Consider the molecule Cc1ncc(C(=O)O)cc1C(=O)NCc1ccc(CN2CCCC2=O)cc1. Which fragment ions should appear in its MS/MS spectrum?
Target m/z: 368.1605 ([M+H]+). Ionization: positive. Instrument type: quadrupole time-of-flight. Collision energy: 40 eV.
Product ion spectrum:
HIGH [30-100%]	164.035 [C8H6NO3+], 188.108 [C12H14NO+]
MID [5-30%]	98.060 [C5H8NO+], 105.070 [C8H9+], 120.081 [C8H10N+], 136.040 [C7H6NO2+], 145.102 [C11H13+], 148.040 [C8H6NO2+], 160.112 [C11H14N+], 265.098 [C16H13N2O2+], 267.112 [C16H15N2O2+], 283.108 [C16H15N2O3+]
Collision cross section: 178.3
